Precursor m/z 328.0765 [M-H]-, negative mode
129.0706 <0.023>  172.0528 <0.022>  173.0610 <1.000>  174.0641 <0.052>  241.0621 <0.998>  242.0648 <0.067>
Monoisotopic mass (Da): 329.0834
Which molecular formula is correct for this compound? C16H15N3O3S
Annotated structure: CCc1nnc(NC(=O)c2cc(=O)c3cc(C)cc(C)c3o2)s1
Which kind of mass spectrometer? Bruker timsTOF Pro 2
Energy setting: 40 eV
Collision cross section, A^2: 181.9
